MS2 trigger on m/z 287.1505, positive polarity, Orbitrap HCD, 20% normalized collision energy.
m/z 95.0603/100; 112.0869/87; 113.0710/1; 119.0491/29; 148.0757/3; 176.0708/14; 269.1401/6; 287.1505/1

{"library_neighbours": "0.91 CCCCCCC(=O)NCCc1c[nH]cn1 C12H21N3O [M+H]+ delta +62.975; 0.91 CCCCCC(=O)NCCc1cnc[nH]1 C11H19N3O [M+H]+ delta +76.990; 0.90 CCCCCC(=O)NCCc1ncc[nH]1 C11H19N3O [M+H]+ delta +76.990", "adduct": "[M+H]+", "neutral_mass": "286.1430", "formula": "C15H18N4O2", "groups": "amide; benzene ring; pyrazole", "smiles": "c1cc(C)ccc1C(=O)NCC(=O)NCc1ccn(C)n1"}
